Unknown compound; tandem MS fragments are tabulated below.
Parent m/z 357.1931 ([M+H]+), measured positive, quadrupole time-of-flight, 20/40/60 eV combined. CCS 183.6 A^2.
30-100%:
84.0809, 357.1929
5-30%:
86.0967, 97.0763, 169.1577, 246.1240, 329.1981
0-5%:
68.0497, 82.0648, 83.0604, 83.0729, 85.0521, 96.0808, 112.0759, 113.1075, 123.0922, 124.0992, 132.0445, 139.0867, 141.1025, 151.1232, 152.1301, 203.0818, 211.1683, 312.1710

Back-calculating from [M+H]+, 357.1931 - 1.0073 yields a neutral mass of 356.1858 Da.
49 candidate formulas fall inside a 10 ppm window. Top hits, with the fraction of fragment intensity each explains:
C10H26FN8O3P +2.4 ppm, 97%
C19H24N4O3 +2.8 ppm, 97%
C14H25ClN8O +5.2 ppm, 91%
Parsimony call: C19H24N4O3 (+2.8 ppm, RDBE 10) beats C10H26FN8O3P, which covers the fragments equally but needs more heteroatom kinds.
What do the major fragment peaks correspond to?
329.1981 C18H25N4O2+, loss of carbon monoxide (CO)
246.1240 C13H16N3O2+, loss of C6H9NO
203.0818 C11H11N2O2+, loss of C8H14N2O
139.0867 C7H11N2O+, loss of C12H14N2O2
112.0759 C6H10NO+, loss of C13H15N3O2
97.0763 C5H9N2+, loss of C14H16N2O3
86.0967 C5H12N+, loss of C14H13N3O3
84.0809 C5H10N+, loss of C14H15N3O3
Substructures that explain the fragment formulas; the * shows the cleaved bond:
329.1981 *NCCCCC(*)N1CCN(C(=O)COc2ccccc2C#N)CC1
246.1240 *N1CCN(C(=O)COc2ccccc2C#N)CC1
112.0759 *C1CCCCNC1=O
Confirmed: c1ccc(C#N)c(OCC(=O)N2CCN(C3CCCCNC3=O)CC2)c1 (C19H24N4O3).
